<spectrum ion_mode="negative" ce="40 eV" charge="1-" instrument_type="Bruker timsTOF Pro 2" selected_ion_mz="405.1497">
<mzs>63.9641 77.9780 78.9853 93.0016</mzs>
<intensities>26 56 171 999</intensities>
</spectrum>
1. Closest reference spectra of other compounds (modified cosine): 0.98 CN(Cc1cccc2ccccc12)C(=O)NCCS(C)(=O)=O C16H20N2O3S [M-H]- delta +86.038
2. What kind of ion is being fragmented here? [M+HCOO]-
3. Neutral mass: 360.1508
4. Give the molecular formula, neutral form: C19H24N2O3S
5. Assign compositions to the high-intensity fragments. 93.0016 C2H5O2S-; 78.9853 CH3O2S-; 77.9780 CH2O2S-
6. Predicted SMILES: CS(=O)(=O)CCNC(=O)N1CCC(c2cccc3ccccc23)CC1
